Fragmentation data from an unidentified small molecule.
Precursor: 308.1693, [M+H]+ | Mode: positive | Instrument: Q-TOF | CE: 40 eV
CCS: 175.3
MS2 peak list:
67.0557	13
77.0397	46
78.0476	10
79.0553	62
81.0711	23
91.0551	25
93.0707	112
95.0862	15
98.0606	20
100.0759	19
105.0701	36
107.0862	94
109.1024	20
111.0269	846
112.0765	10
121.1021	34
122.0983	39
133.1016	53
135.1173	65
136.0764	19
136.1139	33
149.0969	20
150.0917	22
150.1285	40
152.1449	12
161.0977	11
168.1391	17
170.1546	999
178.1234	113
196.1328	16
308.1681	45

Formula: C17H25NO2S
Smiles: c1(C(C)C(=O)N2CCC3(CCC(O)CC3)CC2)ccsc1
Name: 1-{9-hydroxy-3-azaspiro[5.5]undecan-3-yl}-2-(thiophen-3-yl)propan-1-one
